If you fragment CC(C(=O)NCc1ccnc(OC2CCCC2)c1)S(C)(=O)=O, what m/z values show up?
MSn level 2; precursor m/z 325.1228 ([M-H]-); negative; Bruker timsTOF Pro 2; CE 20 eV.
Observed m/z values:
s [>30%] at m/z 107.0179 [C3H7O2S-].
m [5-30%] at m/z 325.1227 [C15H21N2O4S-]	217.0982 [C12H13N2O2-]	78.9869 [CH3O2S-].
CCS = 185.1
